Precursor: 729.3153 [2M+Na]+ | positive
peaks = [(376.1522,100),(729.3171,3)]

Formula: C21H23NO4. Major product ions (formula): 376.1522 C21H23NNaO4+. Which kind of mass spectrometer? Bruker timsTOF Pro 2. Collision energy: 20/40/60 eV combined. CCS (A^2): 271.7.
